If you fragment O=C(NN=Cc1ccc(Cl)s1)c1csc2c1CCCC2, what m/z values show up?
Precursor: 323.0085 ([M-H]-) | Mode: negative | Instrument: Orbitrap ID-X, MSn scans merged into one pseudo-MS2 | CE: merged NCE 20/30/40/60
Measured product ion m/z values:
high (above 30% of base peak) at m/z 230.9944	259.0005 [C12H7N2OS2-]	287.0317 [C14H11N2OS2-]	323.0085 [C14H12ClN2OS2-].
mid (5-30%) at m/z 81.9755	121.9941 [C5H2N2S-]	144.0039	145.0118 [C9H5S-]	199.0334	227.0648	229.9865	231.0055 [C11H7N2S2-]	259.0258	259.0367 [C13H11N2S2-].
low (below 5%) at m/z 80.9804 [C4HS-]	157.0118	170.0195	171.0274	198.0144	202.9994.
